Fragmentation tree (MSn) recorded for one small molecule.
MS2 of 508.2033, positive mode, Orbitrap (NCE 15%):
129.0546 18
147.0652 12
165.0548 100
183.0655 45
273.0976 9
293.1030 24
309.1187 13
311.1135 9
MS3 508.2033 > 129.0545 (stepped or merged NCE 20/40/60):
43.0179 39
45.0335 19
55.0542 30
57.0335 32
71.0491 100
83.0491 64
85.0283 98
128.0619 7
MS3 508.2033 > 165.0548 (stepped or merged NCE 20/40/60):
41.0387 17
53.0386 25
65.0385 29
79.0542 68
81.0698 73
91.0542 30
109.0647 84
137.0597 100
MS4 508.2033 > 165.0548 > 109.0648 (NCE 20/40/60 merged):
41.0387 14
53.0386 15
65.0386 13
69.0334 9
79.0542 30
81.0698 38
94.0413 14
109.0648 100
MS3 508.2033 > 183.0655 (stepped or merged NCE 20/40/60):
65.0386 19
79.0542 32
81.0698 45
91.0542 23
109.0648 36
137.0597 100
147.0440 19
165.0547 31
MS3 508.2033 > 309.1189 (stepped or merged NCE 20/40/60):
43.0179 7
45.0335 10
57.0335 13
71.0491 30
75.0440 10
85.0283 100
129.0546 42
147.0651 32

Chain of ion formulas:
C21H34NO13+ -(C15H25NO10)-> C6H9O3+
C21H34NO13+ -(C12H25NO10)-> C9H9O3+ -(C2O2)-> C7H9O+
C21H34NO13+ -(C12H23NO9)-> C9H11O4+
C21H34NO13+ -(C9H13NO4)-> C12H21O9+
{"adduct": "[M+NH4]+", "formula": "C21H30O13", "class": "Lipids and lipid-like molecules > Prenol lipids > Terpene glycosides", "np_class": "Terpenoids > Monoterpenoids > Iridoids monoterpenoids", "name": "Teucardoside", "smiles": "CC1=CC(=O)C2(OC3OC(C)C(O)C(O)C3O)C=COC(OC3OC(CO)C(O)C(O)C3O)C12"}
